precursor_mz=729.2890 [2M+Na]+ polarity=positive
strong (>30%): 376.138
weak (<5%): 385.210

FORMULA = C18H19N5O3
FRAGMENTS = 376.138 C18H19N5NaO3+
INSTRUMENT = Bruker timsTOF Pro 2
COLLISION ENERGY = 20 eV
CCS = 253.4
